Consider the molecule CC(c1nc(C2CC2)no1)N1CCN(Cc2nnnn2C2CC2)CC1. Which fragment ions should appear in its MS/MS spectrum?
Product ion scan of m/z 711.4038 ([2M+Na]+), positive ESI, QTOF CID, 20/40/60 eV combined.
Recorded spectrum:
367.1968 / 100 = C16H24N8NaO+, 284.1487 / 6, 257.1494 / 35 = C11H18N6Na+, 235.1658 / 4 = C11H19N6+, 174.1018 / 5 = C10H12N3+, 152.1151 / 5, 125.1054 / 5, 109.0755 / 6 = C6H9N2+, 82.0657 / 6 = C5H8N+
